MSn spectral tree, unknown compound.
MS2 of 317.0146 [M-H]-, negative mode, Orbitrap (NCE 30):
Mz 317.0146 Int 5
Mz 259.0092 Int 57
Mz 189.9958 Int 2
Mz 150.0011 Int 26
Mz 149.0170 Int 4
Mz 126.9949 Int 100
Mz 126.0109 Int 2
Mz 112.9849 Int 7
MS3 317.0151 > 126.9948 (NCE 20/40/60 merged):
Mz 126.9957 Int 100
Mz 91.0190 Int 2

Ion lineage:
C15H10ClN2O2S- -(C9H6N2OS)-> C6H4ClO-
Q: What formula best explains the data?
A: C15H11ClN2O2S
Q: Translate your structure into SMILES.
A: O=C(COc1ccc(Cl)cc1)Nc1ccc2ncsc2c1
